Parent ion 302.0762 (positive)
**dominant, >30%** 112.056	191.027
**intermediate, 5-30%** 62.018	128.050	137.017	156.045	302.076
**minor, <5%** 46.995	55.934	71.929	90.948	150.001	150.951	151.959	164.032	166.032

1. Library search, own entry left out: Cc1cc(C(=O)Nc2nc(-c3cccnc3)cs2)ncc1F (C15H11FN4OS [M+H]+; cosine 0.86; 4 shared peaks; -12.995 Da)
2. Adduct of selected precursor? [M+H]+
3. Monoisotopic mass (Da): 301.0685
4. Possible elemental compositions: C17H16ClNS (-0.9 ppm), C11H15ClF3NO3 (-1.1 ppm), C15H12FN3OS (+1.4 ppm), C12H13F2N3O2S (-2.4 ppm), C13H14F2NO3P (+3.3 ppm); 20 CHNOPSFCl formulas within 5 ppm
5. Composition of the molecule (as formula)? C15H12FN3OS
6. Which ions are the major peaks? 191.027 C9H7N2OS+, 112.056 C6H7FN+
7. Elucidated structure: Cc1nc2cc(NC(=O)c3ncc(F)cc3C)ccc2s1
8. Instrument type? Orbitrap ID-X
9. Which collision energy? NCE 45%
